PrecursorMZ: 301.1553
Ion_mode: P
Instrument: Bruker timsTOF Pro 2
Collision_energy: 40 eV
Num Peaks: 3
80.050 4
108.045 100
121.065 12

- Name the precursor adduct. [M+H]+
- Formula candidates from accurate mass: C17H20N2O3 (+2.1 ppm), C14H27ClF2S (-3.3 ppm), C10H25N2O6P (+10.0 ppm); 33 CHNOPSFCl formulas within 10 ppm
- Assigned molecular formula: C17H20N2O3
- Write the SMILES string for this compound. COC(=O)C(C)C(NC(=O)c1cc[nH]c1C)c1ccccc1
